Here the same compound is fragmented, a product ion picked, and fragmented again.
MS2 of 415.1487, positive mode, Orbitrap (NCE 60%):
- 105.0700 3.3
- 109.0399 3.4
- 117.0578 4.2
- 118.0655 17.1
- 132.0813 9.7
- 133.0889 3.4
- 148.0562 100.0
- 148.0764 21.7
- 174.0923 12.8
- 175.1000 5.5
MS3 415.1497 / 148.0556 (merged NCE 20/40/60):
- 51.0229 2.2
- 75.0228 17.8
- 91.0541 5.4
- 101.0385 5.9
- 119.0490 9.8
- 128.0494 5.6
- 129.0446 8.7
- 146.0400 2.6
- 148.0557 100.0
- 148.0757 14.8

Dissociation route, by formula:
C22H24FN2O3S+, minus C13H17NO3S gives C9H7FN+
Q: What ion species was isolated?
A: [M+H]+
Q: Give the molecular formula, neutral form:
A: C22H23FN2O3S
Q: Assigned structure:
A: CC(=O)N1c2ccc(S(=O)(=O)N3CC4(CCC4)c4c(F)cccc43)cc2CC1C
